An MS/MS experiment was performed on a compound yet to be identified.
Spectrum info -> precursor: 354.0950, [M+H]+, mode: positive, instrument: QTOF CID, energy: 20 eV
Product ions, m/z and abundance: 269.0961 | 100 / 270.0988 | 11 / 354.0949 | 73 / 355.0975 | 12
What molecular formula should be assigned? C15H19N3O3S2. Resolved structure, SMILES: COc1ccc(S(=O)(=O)N2CCN(Cc3nccs3)CC2)cc1.
